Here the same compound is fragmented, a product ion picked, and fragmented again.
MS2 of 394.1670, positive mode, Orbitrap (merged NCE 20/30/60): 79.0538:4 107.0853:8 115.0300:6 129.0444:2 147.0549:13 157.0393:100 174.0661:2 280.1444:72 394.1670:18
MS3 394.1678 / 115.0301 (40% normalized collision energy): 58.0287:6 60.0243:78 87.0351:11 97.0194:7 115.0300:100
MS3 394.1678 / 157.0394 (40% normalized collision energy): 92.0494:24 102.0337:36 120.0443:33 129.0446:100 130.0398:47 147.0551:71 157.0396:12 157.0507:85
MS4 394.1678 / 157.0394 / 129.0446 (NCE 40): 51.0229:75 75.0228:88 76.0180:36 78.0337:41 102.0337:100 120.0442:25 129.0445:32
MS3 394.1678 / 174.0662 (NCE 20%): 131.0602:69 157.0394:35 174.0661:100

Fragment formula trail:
C21H21FN5O2+, minus C17H17N3O gives C4H4FN2O+
C21H21FN5O2+, minus C12H16FN3O gives C9H5N2O+, minus CO gives C8H5N2+
C21H21FN5O2+, minus C12H13FN2O gives C9H8N3O+
{"adduct": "[M+H]+", "formula": "C21H20FN5O2", "smiles": "O=C(c1ccc2nccnc2c1)N1CC2CCCC2(COc2ncc(F)cn2)C1"}
